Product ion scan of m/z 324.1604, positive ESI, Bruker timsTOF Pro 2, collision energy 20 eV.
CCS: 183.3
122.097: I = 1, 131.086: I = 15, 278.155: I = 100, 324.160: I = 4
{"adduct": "[M+H]+", "formula": "C20H21NO3", "smiles": "CC(C(=O)O)c1cccc(NC(=O)Cc2ccc3c(c2)CCC3)c1"}
